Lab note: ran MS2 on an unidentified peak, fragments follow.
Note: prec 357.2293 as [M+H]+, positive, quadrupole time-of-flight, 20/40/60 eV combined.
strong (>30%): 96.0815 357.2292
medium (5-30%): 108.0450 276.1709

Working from [M+H]+: M = 357.2293 - 1.0073 = 356.2220 Da.
Accurate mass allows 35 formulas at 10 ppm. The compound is C20H28N4O2 (+2.2 ppm, 9 rings plus double bonds).
Annotated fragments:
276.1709 C15H22N3O2+, loss of C5H7N
108.0450 C6H6NO+, loss of C14H23N3O
96.0815 C6H10N+, loss of C14H19N3O2
We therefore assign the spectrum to Cn1cccc1C(=O)NCC1CC2(CC2)CN1C(=O)CN1CC2CC2C1, a compound of formula C20H28N4O2.
